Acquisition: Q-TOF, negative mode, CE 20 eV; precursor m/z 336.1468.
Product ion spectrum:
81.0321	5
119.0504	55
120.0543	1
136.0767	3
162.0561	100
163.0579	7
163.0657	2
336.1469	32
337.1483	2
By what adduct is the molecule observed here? [M-H]-. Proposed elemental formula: C18H19N5O2. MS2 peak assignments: 162.0561 C9H8NO2-, 119.0504 C8H7O-. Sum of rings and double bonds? 12. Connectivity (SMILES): CC(NC(=O)Nc1cnn(Cc2ccccn2)c1)c1cccc(O)c1.
